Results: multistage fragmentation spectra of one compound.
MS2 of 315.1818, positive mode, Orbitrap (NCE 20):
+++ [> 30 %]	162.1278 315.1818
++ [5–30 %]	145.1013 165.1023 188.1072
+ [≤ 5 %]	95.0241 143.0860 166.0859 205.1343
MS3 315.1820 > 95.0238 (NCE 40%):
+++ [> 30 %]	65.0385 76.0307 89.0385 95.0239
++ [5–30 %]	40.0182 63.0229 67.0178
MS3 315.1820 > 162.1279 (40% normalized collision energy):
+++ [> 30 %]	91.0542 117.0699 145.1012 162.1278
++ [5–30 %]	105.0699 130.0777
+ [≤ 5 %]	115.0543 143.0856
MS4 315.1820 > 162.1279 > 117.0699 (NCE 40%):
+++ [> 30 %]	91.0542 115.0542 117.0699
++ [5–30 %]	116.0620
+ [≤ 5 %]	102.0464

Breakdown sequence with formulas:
C17H23N4O2+ -(C13H20N2O)-> C4H3N2O+
C17H23N4O2+ -(C6H7N3O2)-> C11H16N+ -(C2H7N)-> C9H9+
adduct	[M+H]+
formula	C17H22N4O2
smiles	C(=O)(Nc1cn(C)nc1OC)N1CCC(Cc2ccccc2)C1
